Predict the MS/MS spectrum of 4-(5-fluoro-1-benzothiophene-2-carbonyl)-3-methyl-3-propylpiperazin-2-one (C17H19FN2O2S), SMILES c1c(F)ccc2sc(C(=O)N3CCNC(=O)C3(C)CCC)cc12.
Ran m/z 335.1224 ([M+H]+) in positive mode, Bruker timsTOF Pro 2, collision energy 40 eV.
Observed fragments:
178.9968:100
222.0389:70
151.0018:6
86.0967:3
